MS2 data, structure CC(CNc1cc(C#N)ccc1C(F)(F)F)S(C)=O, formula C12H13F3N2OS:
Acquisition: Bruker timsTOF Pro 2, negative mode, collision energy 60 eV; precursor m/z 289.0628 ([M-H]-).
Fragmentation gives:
(209.0351,12) (209.0307,10) (185.0523,54)(C11H6FN2-) (183.0170,27)(C8H2F3N2-)
(165.0461,100) (163.0107,9)(C8HF2N2-) (159.0372,11) (158.0421,21)
(151.0282,10) (143.0037,19) (138.0348,16)(C10H4N-) (115.0293,35)(C7H3N2-)
CCS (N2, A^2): 156.7
